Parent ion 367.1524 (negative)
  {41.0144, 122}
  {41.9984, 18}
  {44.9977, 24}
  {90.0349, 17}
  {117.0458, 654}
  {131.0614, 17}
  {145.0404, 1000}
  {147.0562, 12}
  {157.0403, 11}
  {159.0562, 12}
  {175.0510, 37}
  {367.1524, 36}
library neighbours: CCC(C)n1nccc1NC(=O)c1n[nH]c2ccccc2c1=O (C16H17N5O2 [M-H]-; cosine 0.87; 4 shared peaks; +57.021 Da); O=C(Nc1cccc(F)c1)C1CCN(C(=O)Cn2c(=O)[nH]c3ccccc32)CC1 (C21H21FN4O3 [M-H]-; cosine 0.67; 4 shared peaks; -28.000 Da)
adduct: [M-H]-
formula: C18H20N6O3
precursor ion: C18H19N6O3-
fragments: 175.0510 C9H7N2O2-; 145.0404 C8H5N2O-; 117.0458 C7H5N2-
rdbe: 12
smiles: O=C(C(O)C(O)c1nc2ccccc2[nH]1)N1CCN(c2ncccn2)CC1
instrument: Orbitrap ID-X, MSn scans merged into one pseudo-MS2
collision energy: stepped or merged NCE 20/30/40/60
